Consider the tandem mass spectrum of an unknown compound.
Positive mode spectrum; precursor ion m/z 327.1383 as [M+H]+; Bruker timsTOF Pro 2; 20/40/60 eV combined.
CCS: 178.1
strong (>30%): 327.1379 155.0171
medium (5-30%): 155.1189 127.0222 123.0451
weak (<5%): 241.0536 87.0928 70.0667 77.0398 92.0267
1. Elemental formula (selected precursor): C15H23N2O4S+
2. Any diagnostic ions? 77.0398 = phenyl, 70.0667 = pyrrolinium (proline/pyrrolidine immonium)
3. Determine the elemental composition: C15H22N2O4S
4. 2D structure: COc1ccc(S(=O)(=O)CC(C)C(=O)N2CCC(N)C2)cc1
